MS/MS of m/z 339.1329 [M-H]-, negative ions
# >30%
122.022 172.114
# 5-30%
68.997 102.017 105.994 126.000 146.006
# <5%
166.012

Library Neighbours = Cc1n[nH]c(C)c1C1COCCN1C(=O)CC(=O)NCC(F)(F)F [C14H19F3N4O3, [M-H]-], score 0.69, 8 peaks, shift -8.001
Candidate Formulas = C17H19F3N2O2 (+0.9 ppm), C20H18F2N2O (+4.3 ppm), C11H21F5N2O4 (-5.8 ppm), C16H25N2O2PS (+8.1 ppm), C9H21ClN8O4 (+8.1 ppm); 62 CHNOPSFCl formulas within 10 ppm
Formula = C17H19F3N2O2
Precursor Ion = C17H18F3N2O2-
Fragments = 166.012 C5H3F3NO2-; 146.006 C5H2F2NO2-; 126.000 C5HFNO2-; 122.022 C4H3F3N-; 102.017 C4H2F2N-; 68.997 CF3-
Smiles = O=C(CC(=O)N1CC2(CCCC2)c2ccccc21)NCC(F)(F)F
Name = 3-{1',2'-dihydrospiro[cyclopentane-1,3'-indol]-1'-yl}-3-oxo-N-(2,2,2-trifluoroethyl)propanamide
Instrument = Bruker timsTOF Pro 2
Collision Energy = 40 eV
Ccs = 183.2
